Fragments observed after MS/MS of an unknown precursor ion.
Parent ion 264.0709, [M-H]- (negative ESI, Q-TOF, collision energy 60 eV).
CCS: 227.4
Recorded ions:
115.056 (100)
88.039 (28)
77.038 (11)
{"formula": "C13H15NO3S", "smiles": "O=C(O)CCNC(=O)C1SCCc2ccccc21", "name": "3-[(3,4-dihydro-1H-2-benzothiopyran-1-yl)formamido]propanoic acid"}
